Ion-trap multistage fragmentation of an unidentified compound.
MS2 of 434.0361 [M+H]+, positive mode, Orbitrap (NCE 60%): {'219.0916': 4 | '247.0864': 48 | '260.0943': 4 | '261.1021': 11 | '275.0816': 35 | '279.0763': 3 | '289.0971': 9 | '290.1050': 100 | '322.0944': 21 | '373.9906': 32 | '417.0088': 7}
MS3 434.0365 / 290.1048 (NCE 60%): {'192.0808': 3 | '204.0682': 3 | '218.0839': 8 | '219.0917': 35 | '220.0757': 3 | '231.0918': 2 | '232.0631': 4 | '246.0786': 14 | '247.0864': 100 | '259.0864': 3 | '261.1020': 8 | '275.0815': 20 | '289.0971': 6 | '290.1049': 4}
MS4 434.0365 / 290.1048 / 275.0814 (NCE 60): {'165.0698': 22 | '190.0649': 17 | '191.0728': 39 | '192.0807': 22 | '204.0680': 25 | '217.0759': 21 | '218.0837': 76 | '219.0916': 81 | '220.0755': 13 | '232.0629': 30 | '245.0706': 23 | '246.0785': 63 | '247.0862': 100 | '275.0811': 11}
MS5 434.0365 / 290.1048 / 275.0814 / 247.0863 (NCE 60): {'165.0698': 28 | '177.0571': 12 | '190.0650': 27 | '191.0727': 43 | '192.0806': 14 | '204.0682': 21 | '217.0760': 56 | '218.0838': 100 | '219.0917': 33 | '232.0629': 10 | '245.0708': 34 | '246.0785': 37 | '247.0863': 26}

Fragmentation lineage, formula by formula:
C18H17IN3O2+, minus H3IN gives C18H14N2O2+, minus CH3 gives C17H11N2O2+, minus CO gives C16H11N2O+
{"formula": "C18H16IN3O2", "smiles": "COc1cccc(Nc2c(C(N)=O)cnc3c(C)cc(I)cc23)c1"}
